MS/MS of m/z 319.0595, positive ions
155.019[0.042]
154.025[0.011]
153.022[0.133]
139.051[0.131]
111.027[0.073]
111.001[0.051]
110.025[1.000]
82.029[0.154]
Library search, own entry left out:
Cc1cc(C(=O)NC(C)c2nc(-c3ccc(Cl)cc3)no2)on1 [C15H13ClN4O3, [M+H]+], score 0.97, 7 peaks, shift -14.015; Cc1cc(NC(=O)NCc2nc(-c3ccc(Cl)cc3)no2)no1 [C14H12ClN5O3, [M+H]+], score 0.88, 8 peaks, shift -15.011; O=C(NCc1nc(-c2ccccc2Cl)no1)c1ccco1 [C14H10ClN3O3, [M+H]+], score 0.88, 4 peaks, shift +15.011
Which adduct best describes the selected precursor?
[M+H]+
Which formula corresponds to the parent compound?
C14H11ClN4O3
Proposed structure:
Cc1cc(C(=O)NCc2nc(-c3ccc(Cl)cc3)no2)on1
Instrument:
Bruker timsTOF Pro 2
Collision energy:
40 eV
Collision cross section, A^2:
174.3
